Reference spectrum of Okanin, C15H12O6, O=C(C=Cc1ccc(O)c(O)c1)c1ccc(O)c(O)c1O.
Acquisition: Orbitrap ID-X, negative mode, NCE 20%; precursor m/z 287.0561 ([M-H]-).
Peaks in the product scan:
287.057 100 C15H11O6-
135.045 63 C8H7O2-
169.014 55
151.004 52 C7H3O4-
269.046 16 C15H9O5-
